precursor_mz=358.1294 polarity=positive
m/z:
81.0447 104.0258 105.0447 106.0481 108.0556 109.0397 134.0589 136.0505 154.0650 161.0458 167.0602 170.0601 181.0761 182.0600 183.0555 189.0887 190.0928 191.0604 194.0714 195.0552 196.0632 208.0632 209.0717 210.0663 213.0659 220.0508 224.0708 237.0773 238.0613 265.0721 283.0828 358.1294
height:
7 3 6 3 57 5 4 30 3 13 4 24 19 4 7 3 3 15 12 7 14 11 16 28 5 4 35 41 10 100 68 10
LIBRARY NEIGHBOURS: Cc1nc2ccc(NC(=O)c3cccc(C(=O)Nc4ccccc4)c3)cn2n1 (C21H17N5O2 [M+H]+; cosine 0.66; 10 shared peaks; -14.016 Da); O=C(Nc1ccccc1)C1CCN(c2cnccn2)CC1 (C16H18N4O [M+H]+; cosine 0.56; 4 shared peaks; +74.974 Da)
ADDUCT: [M+H]+
FORMULA: C20H15N5O2
PRECURSOR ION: C20H16N5O2+
SMILES: O=C(Nc1ccccc1)c1cccc(C(=O)Nc2ccc3nncn3c2)c1
INSTRUMENT: Orbitrap ID-X
COLLISION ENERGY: NCE 45%
